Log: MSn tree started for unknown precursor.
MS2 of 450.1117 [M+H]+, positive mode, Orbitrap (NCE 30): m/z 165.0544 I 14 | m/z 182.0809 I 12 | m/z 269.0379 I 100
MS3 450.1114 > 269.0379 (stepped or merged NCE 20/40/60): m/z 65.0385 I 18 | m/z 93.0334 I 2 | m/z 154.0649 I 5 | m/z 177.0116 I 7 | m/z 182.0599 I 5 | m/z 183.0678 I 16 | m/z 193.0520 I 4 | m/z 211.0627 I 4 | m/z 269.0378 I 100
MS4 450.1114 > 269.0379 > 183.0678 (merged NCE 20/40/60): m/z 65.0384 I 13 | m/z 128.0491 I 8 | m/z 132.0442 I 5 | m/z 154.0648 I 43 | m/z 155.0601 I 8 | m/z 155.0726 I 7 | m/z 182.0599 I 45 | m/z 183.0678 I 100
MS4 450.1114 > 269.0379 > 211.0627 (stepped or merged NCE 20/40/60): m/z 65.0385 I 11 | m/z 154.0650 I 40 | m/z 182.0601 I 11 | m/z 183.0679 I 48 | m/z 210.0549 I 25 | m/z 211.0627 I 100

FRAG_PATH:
C23H20N3O5S+ -(C9H11NO3)-> C14H9N2O2S+ -(C2NOS)-> C12H9NO+
C23H20N3O5S+ -(C9H11NO3)-> C14H9N2O2S+ -(CNS)-> C13H9NO2+
Neutral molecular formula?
C23H19N3O5S
Structure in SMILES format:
COc1cccc(OC)c1C(=O)NC(=S)Nc1ccc(-c2nc3ccccc3o2)c(O)c1
